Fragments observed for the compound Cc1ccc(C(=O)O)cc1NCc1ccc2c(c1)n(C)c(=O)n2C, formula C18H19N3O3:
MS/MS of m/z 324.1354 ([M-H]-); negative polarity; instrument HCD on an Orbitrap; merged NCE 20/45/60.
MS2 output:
Ion m/z,Relative
324.1358,100
280.1457,13
161.0714,16
149.0475,10
135.0921,48
116.0500,7
105.0578,7
